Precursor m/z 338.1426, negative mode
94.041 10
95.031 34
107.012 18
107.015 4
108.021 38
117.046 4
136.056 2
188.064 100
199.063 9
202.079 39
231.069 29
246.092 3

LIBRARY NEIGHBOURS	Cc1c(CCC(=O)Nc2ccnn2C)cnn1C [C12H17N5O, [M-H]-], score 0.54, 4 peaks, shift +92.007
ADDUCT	[M-H]-
NEUTRAL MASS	339.1495
CANDIDATE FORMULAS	C10H20ClF2N9 (+0.1 ppm), C18H18FN5O (+1.0 ppm), C15H22FN5OS (-8.9 ppm); 42 CHNOPSFCl formulas within 10 ppm
FORMULA	C18H18FN5O
PRECURSOR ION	C18H17FN5O-
FRAGMENTS	231.069 C11H8FN4O-, 108.021 C4H2N3O-, 107.012 C4HN3O-, 95.031 C6H4F-, 94.041 C4H4N3-
NAME	1-[(4-fluorophenyl)methyl]-1-methyl-3-{1-[(pyridin-2-yl)methyl]-1H-pyrazol-4-yl}urea
SMILES	CN(Cc1ccc(F)cc1)C(=O)Nc1cnn(Cc2ccccn2)c1
INSTRUMENT	Bruker timsTOF Pro 2
COLLISION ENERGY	40 eV
CCS	189.1
